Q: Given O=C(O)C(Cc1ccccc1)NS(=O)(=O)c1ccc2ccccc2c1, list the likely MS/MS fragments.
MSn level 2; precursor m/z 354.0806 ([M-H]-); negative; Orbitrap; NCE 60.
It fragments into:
142.0650:100 143.0491:51 191.0157:37 206.0265:28 63.9617:22 72.0083:7 79.9804:4
